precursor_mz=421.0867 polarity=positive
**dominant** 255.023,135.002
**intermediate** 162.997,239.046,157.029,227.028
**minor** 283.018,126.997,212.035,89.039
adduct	[M+H]+
formula	C22H16N2O5S
smiles	c1ccc2c(=O)c3c(oc2c1)C(=O)N(c1nccs1)C3c1ccc(O)c(OCC)c1
instrument	Bruker timsTOF Pro 2
collision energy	60 eV
